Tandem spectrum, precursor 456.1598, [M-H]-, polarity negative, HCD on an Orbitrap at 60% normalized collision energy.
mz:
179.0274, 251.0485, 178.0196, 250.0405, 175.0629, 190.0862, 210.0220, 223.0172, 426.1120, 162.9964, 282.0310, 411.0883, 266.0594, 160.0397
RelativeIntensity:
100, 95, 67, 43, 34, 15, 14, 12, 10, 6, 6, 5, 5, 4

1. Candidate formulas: C23H27N3O5S (-0.1 ppm), C17H32ClF4NO4S (-1.3 ppm), C16H29F6N3OS2 (+3.2 ppm), C17H32ClN3O7S (+4.7 ppm); 113 CHNOPSFCl formulas within 5 ppm
2. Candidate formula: C23H27N3O5S
3. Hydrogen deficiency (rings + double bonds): 12
4. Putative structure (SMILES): CCOC(=O)c1sc2nc(CN3CCc4cc(OC)c(OC)cc4C3C)[nH]c(=O)c2c1C
